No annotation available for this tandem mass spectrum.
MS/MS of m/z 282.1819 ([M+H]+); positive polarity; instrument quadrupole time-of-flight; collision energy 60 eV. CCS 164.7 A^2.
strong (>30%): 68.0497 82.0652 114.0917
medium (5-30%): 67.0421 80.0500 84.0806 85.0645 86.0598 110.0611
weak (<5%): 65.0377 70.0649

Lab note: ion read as [M+H]+, so M = 282.1819 - 1.0073 = 281.1746 Da.
formula_candidates=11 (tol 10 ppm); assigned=C14H23N3O3; error=+2.4 ppm; rdbe=5
The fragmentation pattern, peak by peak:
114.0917 C6H12NO+, loss of C8H12N2O2
110.0611 C6H8NO+, loss of C8H16N2O2
85.0645 C5H9O+, loss of C9H15N3O2
82.0652 C5H8N+, loss of C9H16N2O3
80.0500 C5H6N+, loss of C9H18N2O3
68.0497 C4H6N+, loss of C10H18N2O3
67.0421 C4H5N+, loss of C10H19N2O3
Annotation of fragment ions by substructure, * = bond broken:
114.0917 *N1CCCC1(*)COC
110.0611 *Cc1c(C)noc1C
Identified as CNC(=O)C1(COC)CCCN1Cc1c(C)noc1C (molecular formula C14H23N3O3).
